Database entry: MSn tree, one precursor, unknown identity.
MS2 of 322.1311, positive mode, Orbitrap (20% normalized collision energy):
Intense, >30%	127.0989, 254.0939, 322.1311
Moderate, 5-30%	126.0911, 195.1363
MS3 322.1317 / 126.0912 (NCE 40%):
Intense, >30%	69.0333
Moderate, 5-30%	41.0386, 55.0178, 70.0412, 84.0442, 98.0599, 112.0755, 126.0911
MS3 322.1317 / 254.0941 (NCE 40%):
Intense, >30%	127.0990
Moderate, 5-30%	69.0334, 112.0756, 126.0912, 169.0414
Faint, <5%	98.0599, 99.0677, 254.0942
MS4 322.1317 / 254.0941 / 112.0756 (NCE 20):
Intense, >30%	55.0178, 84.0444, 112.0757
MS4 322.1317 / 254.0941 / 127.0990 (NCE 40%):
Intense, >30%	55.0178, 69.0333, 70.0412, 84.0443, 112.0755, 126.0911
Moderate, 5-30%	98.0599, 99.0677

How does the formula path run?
C16H21ClN3O2+, minus C9H9ClN2O gives C7H12NO+
C16H21ClN3O2+, minus C3H4N2 gives C13H17ClNO2+, minus C7H7ClO gives C6H10NO+
C16H21ClN3O2+, minus C3H4N2 gives C13H17ClNO2+, minus C6H4ClO gives C7H13NO+
ADDUCT: [M+H]+
FORMULA: C16H20ClN3O2
SMILES: CC(C)(Oc1ccc(Cl)cc1)C(=O)NCCCn1ccnc1
NAME: 2-(4-chlorophenoxy)-N-[3-(1H-imidazol-1-yl)propyl]-2-methylpropanamide
